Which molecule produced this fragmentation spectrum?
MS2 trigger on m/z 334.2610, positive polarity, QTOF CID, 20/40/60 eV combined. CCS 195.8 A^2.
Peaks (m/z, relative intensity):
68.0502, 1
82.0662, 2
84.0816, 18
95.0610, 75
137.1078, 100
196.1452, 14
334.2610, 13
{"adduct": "[M+H]+", "formula": "C18H31N5O", "smiles": "Cc1nn(C(C)C)cc1CN1CCN(C(=O)C2CCCN2C)CC1"}
